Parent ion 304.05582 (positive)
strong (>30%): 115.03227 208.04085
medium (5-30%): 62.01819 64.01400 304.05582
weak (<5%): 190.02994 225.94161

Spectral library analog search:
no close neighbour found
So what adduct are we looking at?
[M+H]+
From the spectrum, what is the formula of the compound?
C14H10FN3O2S
Give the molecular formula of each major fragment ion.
190.02994 C10H5FNO2+; 115.03227 C4H7N2S+
Compound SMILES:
Cc1cnc(NC(=O)c2c[nH]c3c(F)cccc3c2=O)s1
Which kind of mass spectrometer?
Orbitrap ID-X
Energy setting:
NCE 30%
